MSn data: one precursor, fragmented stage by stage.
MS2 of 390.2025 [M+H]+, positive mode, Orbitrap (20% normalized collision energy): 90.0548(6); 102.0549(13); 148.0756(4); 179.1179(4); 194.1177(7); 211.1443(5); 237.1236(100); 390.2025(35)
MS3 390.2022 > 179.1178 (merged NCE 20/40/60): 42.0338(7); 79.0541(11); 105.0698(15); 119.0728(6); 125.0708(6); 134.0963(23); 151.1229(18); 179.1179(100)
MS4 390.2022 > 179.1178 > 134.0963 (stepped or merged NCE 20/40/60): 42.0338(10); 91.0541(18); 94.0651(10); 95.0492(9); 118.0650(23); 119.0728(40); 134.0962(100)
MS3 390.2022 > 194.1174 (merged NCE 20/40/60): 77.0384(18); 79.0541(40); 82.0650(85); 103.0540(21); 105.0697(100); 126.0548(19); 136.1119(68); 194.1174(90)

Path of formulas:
C20H28N3O5+ -(C10H13NO4)-> C10H15N2O+ -(CH3NO)-> C9H12N+
C20H28N3O5+ -(C9H12N2O3)-> C11H16NO2+
{"formula": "C20H27N3O5", "smiles": "COc1cccc(NC(=O)N2C3CCC2CC2(C3)CN(C)C(=O)CO2)c1OC"}
